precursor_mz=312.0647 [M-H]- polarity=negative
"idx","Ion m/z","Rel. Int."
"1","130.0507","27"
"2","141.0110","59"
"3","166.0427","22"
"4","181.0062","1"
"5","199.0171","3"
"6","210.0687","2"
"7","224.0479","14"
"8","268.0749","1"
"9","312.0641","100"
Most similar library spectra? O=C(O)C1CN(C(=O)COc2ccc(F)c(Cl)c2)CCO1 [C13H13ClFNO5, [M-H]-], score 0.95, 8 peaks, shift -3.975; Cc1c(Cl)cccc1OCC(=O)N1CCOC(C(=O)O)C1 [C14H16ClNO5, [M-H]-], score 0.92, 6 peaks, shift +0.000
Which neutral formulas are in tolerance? C14H16ClNO5 (+0.9 ppm), C10H14F3N3O3S (+3.8 ppm), C8H16F5N3S2 (+4.5 ppm), C14H17FNO2PS (+5.8 ppm); 61 CHNOPSFCl formulas within 10 ppm
Neutral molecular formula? C14H16ClNO5
What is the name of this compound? 4-[2-(4-chloro-3-methylphenoxy)acetyl]morpholine-2-carboxylic acid
Translate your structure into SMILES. Cc1cc(OCC(=O)N2CCOC(C(=O)O)C2)ccc1Cl
Instrument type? Bruker timsTOF Pro 2
Which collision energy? stepped 20/40/60 eV
CCS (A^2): 178.4
